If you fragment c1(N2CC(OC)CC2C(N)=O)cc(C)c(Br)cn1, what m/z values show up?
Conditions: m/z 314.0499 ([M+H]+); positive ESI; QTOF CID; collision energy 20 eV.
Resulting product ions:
314.0509[79][C12H17BrN3O2+] 297.0240[157][C12H14BrN2O2+] 269.0291[999][C11H14BrN2O+] 237.0032[60][C10H10BrN2+]
CCS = 159.9
